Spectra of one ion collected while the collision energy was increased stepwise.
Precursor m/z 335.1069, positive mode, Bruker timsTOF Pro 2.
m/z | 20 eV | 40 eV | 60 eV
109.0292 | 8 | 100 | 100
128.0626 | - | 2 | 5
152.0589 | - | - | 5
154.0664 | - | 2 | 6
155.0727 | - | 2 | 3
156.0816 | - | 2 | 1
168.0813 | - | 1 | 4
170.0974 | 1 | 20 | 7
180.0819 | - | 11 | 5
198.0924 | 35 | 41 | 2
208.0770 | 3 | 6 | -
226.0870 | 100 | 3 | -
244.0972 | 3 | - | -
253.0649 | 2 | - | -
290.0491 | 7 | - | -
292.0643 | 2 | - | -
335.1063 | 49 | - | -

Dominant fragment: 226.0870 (C14H12NO2+) at low energy, 109.0292 (C6H5O2+) at high energy.
Precursor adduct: [M+H]+
Can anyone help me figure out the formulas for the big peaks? 226.0870 C14H12NO2+, 198.0924 C13H12NO+, 180.0819 C13H10N+, 170.0974 C12H12N+, 109.0292 C6H5O2+
What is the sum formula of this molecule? C16H18N2O4S
Propose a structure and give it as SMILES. CCNS(=O)(=O)c1ccc2c(c1)N(C(=O)c1ccoc1C)CC2
